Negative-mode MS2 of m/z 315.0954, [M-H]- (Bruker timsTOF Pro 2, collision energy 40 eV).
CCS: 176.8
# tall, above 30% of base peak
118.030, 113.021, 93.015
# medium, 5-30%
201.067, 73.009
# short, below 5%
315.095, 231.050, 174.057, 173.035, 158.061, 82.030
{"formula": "C17H14F2N2O2", "groups": "amide; benzene ring; aryl fluoride", "smiles": "O=C(Nc1cccc(C(=O)NC2CC2)c1)c1cc(F)cc(F)c1"}
